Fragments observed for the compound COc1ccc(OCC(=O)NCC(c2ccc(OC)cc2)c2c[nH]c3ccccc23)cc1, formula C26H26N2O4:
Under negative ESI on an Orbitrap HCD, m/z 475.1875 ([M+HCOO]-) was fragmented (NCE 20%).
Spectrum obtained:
44.9975 (16), 180.0651 (32), 429.1801 (100)
